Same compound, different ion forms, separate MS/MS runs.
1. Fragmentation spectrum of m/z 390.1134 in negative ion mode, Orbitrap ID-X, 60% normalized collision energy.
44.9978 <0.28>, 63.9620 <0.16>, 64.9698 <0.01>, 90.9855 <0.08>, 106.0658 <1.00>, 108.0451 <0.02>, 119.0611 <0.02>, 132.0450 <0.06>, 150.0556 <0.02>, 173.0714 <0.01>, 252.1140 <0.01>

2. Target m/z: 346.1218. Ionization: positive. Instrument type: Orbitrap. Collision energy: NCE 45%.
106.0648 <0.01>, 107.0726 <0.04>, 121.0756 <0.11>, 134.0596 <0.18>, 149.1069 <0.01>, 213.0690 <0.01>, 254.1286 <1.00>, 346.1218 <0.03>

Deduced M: 345.1152 from 390.1134 as [M+HCOO]-, 345.1145 from 346.1218 as [M+H]+.
{"formula": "C17H19N3O3S", "fragments": "from the [M+HCOO]- precursor, 132.0450 C8H6NO-; 106.0658 C7H8N-; 90.9855 C2H3O2S-; 63.9620 O2S-", "smiles": "Cc1ccc(CC(=O)Nc2cccc(N3CCCS3(=O)=O)c2)cn1"}
